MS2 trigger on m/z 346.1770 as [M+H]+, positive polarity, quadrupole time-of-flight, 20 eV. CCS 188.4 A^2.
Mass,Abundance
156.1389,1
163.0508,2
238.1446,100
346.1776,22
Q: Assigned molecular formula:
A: C18H23N3O4
Q: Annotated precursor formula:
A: C18H24N3O4+
Q: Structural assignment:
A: o1cccc1-c1noc(CCC(=O)N2CCC(C3CCOC3)CC2)n1
Q: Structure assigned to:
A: 3-[3-(furan-2-yl)-1,2,4-oxadiazol-5-yl]-1-[4-(oxolan-3-yl)piperidin-1-yl]propan-1-one
